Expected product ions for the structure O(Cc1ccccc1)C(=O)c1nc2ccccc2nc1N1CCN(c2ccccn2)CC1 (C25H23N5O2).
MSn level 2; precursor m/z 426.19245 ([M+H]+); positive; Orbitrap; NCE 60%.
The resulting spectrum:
65.03863 [35]
91.05437 [999]
119.06071 [54]
121.07642 [107]
133.07646 [37]
145.07667 [84]
196.08780 [56]
211.12425 [52]
